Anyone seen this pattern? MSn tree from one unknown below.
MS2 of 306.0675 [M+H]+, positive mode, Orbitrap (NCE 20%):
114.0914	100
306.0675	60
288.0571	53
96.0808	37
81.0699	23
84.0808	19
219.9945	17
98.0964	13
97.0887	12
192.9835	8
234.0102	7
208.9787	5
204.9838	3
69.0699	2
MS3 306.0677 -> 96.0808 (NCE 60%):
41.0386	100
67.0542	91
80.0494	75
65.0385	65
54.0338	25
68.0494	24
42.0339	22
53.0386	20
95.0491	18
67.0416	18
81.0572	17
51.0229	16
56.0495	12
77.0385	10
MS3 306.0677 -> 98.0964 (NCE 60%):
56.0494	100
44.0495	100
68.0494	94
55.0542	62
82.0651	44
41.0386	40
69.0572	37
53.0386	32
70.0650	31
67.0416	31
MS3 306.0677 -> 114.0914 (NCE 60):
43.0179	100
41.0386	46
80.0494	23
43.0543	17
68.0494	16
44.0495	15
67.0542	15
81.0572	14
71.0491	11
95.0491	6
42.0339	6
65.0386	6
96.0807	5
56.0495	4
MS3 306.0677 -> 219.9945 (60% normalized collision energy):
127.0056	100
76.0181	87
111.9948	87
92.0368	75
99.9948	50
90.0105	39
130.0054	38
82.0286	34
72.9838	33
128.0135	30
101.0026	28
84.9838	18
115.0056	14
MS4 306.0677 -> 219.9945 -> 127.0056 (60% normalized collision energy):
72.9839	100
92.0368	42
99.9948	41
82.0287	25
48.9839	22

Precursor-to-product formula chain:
C11H17ClN3O3S+ -(C5H7ClN2O3S)-> C6H10N+
C11H17ClN3O3S+ -(C5H5ClN2O3S)-> C6H12N+
C11H17ClN3O3S+ -(C5H5ClN2O2S)-> C6H12NO+
C11H17ClN3O3S+ -(C5H10O)-> C6H7ClN3O2S+ -(CH3NO2S)-> C5H4ClN2+
FORMULA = C11H16ClN3O3S
SMILES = Nc1ncc(Cl)cc1S(=O)(=O)N1CCCC(O)CC1
